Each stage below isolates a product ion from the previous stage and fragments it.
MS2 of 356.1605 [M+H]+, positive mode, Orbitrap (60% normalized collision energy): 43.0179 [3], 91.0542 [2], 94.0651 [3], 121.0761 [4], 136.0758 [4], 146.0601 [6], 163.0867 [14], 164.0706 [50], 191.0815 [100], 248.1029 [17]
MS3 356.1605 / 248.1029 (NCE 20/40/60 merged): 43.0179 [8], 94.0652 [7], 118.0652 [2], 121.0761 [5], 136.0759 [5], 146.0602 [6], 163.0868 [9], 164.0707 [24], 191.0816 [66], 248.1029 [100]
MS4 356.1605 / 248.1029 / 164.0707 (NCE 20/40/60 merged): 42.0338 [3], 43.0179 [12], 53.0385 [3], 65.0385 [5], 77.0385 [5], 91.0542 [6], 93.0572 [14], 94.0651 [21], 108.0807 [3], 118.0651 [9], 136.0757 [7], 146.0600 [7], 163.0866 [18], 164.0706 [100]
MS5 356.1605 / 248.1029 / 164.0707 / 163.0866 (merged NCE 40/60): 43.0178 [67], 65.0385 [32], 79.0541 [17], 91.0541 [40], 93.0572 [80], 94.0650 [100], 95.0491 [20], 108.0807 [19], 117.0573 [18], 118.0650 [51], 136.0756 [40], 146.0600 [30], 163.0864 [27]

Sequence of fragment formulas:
C19H22N3O4+, minus C7H8O gives C12H14N3O3+
Provide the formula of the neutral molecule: C19H21N3O4
Connectivity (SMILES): COc1ccc(C2=C(C(C)=O)C(C)Nc3c2c(=O)n(C)c(=O)n3C)cc1
